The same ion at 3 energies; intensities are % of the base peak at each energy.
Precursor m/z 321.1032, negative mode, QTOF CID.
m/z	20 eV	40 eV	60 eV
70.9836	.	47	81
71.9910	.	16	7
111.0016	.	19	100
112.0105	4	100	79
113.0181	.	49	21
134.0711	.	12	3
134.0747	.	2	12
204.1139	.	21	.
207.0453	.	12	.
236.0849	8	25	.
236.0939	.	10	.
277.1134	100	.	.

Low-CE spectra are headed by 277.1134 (C13H17N4OS-); high-CE spectra are headed by 111.0016 (C4H3N2S-).
adduct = [M-H]-
formula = C14H18N4O3S
smiles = CCn1cc(C(=O)NCc2nc(C(=O)O)cs2)c(C(C)C)n1
name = 2-({[1-ethyl-3-(propan-2-yl)-1H-pyrazol-4-yl]formamido}methyl)-1,3-thiazole-4-carboxylic acid
